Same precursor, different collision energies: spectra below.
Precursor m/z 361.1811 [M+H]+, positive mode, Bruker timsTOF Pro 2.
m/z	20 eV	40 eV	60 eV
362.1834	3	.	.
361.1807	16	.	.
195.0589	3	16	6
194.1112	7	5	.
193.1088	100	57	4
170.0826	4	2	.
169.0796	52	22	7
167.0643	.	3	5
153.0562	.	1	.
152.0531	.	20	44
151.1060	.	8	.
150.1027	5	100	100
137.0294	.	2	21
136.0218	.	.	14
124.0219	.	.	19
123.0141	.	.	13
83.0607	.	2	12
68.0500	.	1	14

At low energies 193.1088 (C9H13N4O+) dominates the spectrum; 150.1027 (C8H12N3+) does so at high energies.
{"fragments": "195.0589 C9H11N2OS+, 193.1088 C9H13N4O+, 169.0796 C8H13N2S+, 152.0531 C8H10NS+, 150.1027 C8H12N3+, 137.0294 C7H7NS+, 136.0218 C7H6NS+, 124.0219 C6H6NS+", "formula": "C17H24N6OS", "smiles": "CCc1nc2n(n1)CCCC2NC(=O)N1CCC(c2nccs2)CC1", "name": "N-{2-ethyl-5H,6H,7H,8H-[1,2,4]triazolo[1,5-a]pyridin-8-yl}-4-(1,3-thiazol-2-yl)piperidine-1-carboxamide"}
